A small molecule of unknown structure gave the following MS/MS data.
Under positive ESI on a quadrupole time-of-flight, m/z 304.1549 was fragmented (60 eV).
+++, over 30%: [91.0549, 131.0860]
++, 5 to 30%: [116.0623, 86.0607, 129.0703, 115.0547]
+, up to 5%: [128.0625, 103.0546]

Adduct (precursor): [M+H]+. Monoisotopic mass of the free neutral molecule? 303.1471. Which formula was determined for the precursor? C17H22NO4+. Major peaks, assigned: 131.0860 C10H11+, 129.0703 C10H9+, 116.0623 C9H8+, 91.0549 C7H7+, 86.0607 C4H8NO+. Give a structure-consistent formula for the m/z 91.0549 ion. C7H7+. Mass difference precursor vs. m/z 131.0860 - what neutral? C7H11NO4. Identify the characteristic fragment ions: 91.0549 = benzyl/tropylium. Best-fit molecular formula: C17H21NO4. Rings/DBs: 8. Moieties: carboxylic acid, amide, benzene ring, morpholine. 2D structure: O=C(O)CC1COCCN1C(=O)C1CCCc2ccccc21. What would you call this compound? 2-[4-(1,2,3,4-tetrahydronaphthalene-1-carbonyl)morpholin-3-yl]acetic acid.
